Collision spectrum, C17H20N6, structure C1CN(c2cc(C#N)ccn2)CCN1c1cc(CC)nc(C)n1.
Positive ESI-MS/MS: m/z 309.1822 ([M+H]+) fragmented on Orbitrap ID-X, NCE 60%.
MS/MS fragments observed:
172.0867|100 [C10H10N3+]
164.1181|30 [C9H14N3+]
121.0393|15
137.1071|11
157.0632|7 [C9H7N3+]
123.0914|7 [C7H11N2+]
146.0710|6 [C8H8N3+]
136.0992|5 [C8H12N2+]
68.0491|5 [C4H6N+]
130.0397|4 [C7H4N3+]
144.0553|4 [C8H6N3+]
149.0945|3 [C8H11N3+]
